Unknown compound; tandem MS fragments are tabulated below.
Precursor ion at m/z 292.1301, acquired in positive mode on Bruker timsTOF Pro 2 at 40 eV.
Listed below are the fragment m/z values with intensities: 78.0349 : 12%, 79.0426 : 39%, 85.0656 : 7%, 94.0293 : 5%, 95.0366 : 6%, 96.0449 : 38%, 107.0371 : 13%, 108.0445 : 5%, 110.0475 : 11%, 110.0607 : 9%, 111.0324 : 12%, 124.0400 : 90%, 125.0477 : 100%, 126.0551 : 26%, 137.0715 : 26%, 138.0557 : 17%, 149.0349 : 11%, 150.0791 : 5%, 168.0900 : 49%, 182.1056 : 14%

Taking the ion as [M+H]+, the neutral mass is 292.1301 - 1.0073 = 291.1228 Da.
Within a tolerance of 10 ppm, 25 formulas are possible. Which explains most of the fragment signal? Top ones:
C11H18FN3O5 -0.8 ppm, 98%
C14H17N3O4 +3.2 ppm, 98%
C9H18ClN7O2 +6.1 ppm, 98%
Parsimony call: C14H17N3O4 (+3.2 ppm, RDBE 8) beats C11H18FN3O5, which covers the fragments equally but needs more heteroatom kinds.
Subformula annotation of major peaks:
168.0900 C8H12N2O2+, loss of C6H6NO2
125.0477 C6H7NO2+, loss of C8H11N2O2
124.0400 C6H6NO2+, loss of C8H12N2O2
96.0449 C5H6NO+, loss of C9H12N2O3
79.0426 C5H5N+, loss of C9H13N2O4
Putative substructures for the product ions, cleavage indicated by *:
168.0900 *Cc1nnc(C2CCCOC2)o1
125.0477 *Oc1cccnc1OC
124.0400 *Oc1cccnc1OC
79.0426 *c1cccnc1*
Compound: 2-methoxy-3-{[5-(oxan-3-yl)-1,3,4-oxadiazol-2-yl]methoxy}pyridine. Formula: C14H17N3O4. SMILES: COc1ncccc1OCc1nnc(C2CCCOC2)o1.
